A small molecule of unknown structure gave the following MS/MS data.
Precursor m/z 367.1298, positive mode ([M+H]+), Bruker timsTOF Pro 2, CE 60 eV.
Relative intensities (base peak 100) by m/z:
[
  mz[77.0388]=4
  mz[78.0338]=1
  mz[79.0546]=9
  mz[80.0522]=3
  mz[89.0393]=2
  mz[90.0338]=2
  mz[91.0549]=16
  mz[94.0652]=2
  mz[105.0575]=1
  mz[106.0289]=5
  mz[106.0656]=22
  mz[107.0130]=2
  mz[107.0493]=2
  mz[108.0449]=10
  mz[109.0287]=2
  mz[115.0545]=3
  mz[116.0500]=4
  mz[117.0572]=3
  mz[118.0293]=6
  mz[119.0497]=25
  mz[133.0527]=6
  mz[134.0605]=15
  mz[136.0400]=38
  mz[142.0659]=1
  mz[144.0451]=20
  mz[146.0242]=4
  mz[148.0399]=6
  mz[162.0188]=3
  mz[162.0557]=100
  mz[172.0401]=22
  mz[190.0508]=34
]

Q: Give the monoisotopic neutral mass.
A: 366.1216
Q: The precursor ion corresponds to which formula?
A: C20H19N2O5+
Q: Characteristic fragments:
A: 91.0549 = benzyl/tropylium
Q: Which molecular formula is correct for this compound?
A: C20H18N2O5
Q: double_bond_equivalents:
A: 13
Q: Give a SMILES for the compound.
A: N1(C(=O)c2cccc3c2OC(C)C(=O)N3)CCc2cccc(C(=O)O)c2C1
